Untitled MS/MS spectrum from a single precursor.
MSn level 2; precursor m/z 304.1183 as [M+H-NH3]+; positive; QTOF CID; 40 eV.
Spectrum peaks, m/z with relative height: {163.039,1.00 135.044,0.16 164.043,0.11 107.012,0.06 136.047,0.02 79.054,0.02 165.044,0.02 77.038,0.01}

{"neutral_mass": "320.1372", "fragments": "163.039 C9H7O3+; 135.044 C8H7O2+; 107.012 C6H3O2+", "formula": "C16H20N2O5", "rdbe": "8", "smiles": "COCC1(C(N)=O)CCCN1C(=O)c1ccc2c(c1)OCCO2"}
